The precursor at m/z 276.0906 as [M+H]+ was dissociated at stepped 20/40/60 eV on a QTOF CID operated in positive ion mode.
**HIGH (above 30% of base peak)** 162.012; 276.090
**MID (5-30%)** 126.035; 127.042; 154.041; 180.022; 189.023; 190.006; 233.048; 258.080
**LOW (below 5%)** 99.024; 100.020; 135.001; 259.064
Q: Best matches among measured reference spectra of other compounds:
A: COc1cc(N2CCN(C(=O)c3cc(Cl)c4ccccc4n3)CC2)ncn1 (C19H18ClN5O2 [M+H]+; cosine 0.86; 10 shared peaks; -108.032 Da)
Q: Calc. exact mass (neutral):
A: 275.0825
Q: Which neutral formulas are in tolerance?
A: C8H18FNO6S (-2.0 ppm), C14H14ClN3O (+2.8 ppm), C6H18ClN5O3S (+5.2 ppm), C12H10FN5O2 (+5.3 ppm), C10H20Cl2FNO2 (-8.0 ppm); 31 CHNOPSFCl formulas within 10 ppm
Q: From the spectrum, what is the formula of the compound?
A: C14H14ClN3O
Q: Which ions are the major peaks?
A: 233.048 C12H10ClN2O+, 190.006 C10H5ClNO+, 162.012 C9H5ClN+, 127.042 C9H5N+, 126.035 C9H4N+
Q: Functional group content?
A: amide, secondary amine, benzene ring, pyridine, piperazine, aryl chloride
Q: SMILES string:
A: O=C(c1nc2ccccc2cc1Cl)N1CCNCC1
